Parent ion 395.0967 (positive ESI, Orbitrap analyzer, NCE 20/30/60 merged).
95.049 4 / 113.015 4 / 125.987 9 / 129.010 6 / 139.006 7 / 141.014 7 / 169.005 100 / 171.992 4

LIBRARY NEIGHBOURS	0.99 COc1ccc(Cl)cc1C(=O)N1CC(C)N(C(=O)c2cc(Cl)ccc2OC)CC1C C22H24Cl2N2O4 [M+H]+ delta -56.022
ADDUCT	[M+H]+
FORMULA	C19H17ClF2N2O3
PRECURSOR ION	C19H18ClF2N2O3+
FRAGMENTS	169.005 C8H6ClO2+; 141.014 C7H3F2O+; 125.987 C6H3ClO+
SMILES	C1CN(C(=O)c2cc(Cl)ccc2OC)CCN1C(=O)c1ccc(F)cc1F
